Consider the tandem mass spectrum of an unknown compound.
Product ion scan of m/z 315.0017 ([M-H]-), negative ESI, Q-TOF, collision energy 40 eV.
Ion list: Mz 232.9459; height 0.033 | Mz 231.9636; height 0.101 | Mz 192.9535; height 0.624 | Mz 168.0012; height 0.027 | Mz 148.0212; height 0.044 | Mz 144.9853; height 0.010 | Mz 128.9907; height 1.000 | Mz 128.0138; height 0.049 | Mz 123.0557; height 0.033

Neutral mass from [M-H]-: 315.0017 + 1.0073 = 316.0090 Da.
Formula: C12H10ClFN2O3S, +1.6 ppm, RDBE 8 (one of 97 candidates at 10 ppm).
Formulas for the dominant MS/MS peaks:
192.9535 C6H3ClFO2S-, loss of C6H6N2O
128.9907 C6H3ClF-, loss of C6H6N2O3S
123.0557 C6H7N2O-, loss of C6H2ClFO2S
Bond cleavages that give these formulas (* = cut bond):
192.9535 *S(=O)(=O)c1ccc(F)c(Cl)c1
128.9907 *c1ccc(F)c(Cl)c1
123.0557 *Cc1nc(C2CC2)no1
The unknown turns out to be 5-[(3-chloro-4-fluorobenzenesulfonyl)methyl]-3-cyclopropyl-1,2,4-oxadiazole; its formula is C12H10ClFN2O3S and its SMILES is Fc1ccc(S(=O)(=O)Cc2nc(C3CC3)no2)cc1Cl.
